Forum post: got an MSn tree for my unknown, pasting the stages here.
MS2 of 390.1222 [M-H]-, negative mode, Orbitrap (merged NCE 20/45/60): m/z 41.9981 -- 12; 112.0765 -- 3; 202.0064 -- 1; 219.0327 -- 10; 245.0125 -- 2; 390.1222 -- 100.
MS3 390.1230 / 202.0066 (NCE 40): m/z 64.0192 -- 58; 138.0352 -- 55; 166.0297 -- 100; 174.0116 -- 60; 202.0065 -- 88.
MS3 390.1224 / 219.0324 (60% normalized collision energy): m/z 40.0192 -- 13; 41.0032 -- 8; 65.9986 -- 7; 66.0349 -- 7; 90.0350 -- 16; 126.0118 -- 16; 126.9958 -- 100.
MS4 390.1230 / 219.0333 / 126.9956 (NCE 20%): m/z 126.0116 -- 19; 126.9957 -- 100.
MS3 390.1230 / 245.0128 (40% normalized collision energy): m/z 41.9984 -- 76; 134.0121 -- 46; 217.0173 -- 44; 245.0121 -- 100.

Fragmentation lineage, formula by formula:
C19H21ClN3O4-, minus C8H16N2O3 gives C11H5ClNO-
C19H21ClN3O4-, minus C8H13NO3 gives C11H8ClN2O-, minus C5H4N2 gives C6H4ClO-
C19H21ClN3O4-, minus C7H15NO2 gives C12H6ClN2O2-
{"formula": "C19H22ClN3O4", "smiles": "C1CN(C(=O)Nc2ccnc(Oc3ccccc3Cl)c2)CCC1(O)COC"}
